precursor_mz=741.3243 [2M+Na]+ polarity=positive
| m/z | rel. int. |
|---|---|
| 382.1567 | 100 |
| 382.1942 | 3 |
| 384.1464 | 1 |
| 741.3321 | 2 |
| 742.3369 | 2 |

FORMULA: C19H25N3O2S
INSTRUMENT: Bruker timsTOF Pro 2
COLLISION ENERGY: 20 eV
CCS: 273.6
